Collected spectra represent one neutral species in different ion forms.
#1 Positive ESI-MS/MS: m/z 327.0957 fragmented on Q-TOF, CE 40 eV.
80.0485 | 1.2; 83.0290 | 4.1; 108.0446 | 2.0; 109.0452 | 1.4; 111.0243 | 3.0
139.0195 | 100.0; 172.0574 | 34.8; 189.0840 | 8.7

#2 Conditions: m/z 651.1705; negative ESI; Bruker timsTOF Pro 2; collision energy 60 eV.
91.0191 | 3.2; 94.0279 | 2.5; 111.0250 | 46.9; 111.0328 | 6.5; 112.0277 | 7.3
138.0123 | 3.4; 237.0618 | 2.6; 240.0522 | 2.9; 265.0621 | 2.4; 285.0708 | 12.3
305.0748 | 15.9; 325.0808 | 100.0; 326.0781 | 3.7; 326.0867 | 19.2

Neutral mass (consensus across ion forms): 326.0884 from 327.0957 as [M+H]+; 326.0889 from 651.1705 as [2M-H]-
{"formula": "C15H13F3N2O3", "fragments": "from the [2M-H]- precursor, 325.0808 C15H12F3N2O3-, 305.0748 C15H11F2N2O3-, 111.0250 C6H4FO-, 91.0191 C6H3O-", "smiles": "C(F)(F)COc1cccc(CNC(=O)c2ccc(O)cc2F)n1"}
